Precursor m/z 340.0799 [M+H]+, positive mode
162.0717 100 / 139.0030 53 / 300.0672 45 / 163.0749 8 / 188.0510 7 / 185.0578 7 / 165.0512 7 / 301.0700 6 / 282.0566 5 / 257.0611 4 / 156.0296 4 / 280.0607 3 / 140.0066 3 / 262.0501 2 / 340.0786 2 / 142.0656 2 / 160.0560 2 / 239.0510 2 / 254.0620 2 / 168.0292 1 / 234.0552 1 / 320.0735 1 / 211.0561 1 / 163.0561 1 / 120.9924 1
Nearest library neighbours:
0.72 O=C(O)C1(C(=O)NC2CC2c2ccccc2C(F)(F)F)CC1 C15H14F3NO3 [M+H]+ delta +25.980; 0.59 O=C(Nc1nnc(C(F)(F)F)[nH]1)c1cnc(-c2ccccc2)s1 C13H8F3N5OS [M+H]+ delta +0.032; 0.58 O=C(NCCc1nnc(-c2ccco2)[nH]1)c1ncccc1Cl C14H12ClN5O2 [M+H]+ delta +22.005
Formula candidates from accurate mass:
C16H12F3NO4 (+2.3 ppm), C7H17F3N5O3PS (-4.6 ppm), C10H21Cl2F2N3OS (-7.1 ppm); 92 CHNOPSFCl formulas within 10 ppm
Write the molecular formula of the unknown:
C16H12F3NO4
Determine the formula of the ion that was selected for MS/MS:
C16H13F3NO4+
Molecular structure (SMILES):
c1oc(C(=O)NC2CC2c2ccccc2C(F)(F)F)cc1C(=O)O
Which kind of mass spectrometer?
Bruker timsTOF Pro 2
CE:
20 eV
Collision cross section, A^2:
251.3
